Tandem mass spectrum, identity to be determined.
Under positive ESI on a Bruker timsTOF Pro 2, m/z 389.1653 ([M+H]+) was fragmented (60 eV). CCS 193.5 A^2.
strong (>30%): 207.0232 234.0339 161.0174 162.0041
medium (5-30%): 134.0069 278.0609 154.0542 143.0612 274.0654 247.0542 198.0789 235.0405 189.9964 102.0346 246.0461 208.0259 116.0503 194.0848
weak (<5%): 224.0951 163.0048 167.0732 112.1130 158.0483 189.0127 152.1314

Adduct [M+H]+ -> M = 389.1653 - 1.0073 = 388.1580 Da
Filtering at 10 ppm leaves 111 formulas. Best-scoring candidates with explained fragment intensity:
C16H25FN4O4S -0.1 ppm, 70%
C12H24N10OS2 +1.1 ppm, 87%
C19H21F5N2O +1.6 ppm, 74%
C13H23F3N4O6 +2.7 ppm, 65%
C19H24N4O3S +2.9 ppm, 86%
NOTE: C19H24N4O3S and C12H24N10OS2 tie on coverage -> reporting C19H24N4O3S (+2.9 ppm, RDBE 10)
Fragment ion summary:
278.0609 C12H12N3O3S+, loss of C7H13N
274.0654 C13H12N3O2S+, loss of C6H13NO
247.0542 C12H11N2O2S+, loss of C7H14N2O
246.0461 C12H10N2O2S+, loss of C7H15N2O
224.0951 C14H12N2O+, loss of C5H13N2O2S
198.0789 C12H10N2O+, loss of C7H15N2O2S
189.9964 C9H4NO2S+, loss of C10H21N3O
161.0174 C8H5N2S+, loss of C11H20N2O3
143.0612 C9H7N2+, loss of C10H18N2O3S
Thus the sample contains 1-(4-cyclopentylpiperazine-1-carbonyl)isoquinoline-5-sulfonamide (C19H24N4O3S), drawn as NS(=O)(=O)c1cccc2c(C(=O)N3CCN(C4CCCC4)CC3)nccc12.
